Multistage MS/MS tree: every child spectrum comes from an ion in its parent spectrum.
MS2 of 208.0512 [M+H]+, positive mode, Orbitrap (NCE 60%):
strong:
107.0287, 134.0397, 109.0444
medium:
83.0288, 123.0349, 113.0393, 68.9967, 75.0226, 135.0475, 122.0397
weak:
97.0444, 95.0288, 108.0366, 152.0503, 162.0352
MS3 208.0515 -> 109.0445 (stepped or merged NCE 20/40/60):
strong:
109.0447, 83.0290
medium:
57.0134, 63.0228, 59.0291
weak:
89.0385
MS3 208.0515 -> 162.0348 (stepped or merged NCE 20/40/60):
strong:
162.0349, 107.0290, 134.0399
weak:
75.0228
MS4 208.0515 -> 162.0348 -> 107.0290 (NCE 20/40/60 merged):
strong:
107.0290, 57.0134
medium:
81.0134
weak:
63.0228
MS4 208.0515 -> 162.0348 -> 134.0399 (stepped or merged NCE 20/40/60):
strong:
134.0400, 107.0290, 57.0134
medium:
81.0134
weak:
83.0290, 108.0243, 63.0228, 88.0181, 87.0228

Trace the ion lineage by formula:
C9H7FN3O2+ -(H2N2O)-> C9H5FNO+ -(C2HNO)-> C7H4F+
C9H7FN3O2+ -(H2N2O)-> C9H5FNO+ -(CO)-> C8H5FN+
MolecularFormula:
C9H6FN3O2
Assigned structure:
O=C(O)c1cn(-c2ccc(F)cc2)nn1
